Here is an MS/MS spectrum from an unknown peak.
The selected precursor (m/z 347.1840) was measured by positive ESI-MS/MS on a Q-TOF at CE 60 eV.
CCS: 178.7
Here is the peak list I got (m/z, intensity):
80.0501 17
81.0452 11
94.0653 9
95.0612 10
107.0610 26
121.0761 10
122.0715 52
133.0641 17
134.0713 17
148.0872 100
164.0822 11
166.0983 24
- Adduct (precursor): [M+H]+
- Neutral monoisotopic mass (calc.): 346.1753
- Write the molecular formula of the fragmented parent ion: C16H23N6O3+
- Annotated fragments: 166.0983 C8H12N3O+, 164.0822 C8H10N3O+, 148.0872 C8H10N3+, 134.0713 C7H8N3+, 122.0715 C6H8N3+, 107.0610 C6H7N2+, 81.0452 C4H5N2+, 80.0501 C5H6N+
- m/z 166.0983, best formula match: C8H12N3O+
- For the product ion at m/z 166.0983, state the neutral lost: C8H11N3O2
- What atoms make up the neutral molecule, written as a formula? C16H22N6O3
- Unsaturation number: 9
- Substructures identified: amide, tertiary amine, aniline nitrogen, morpholine
- Compound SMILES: Cc1cc(NC(=O)CN2CCOC(CN(C)c3cccnn3)C2)no1
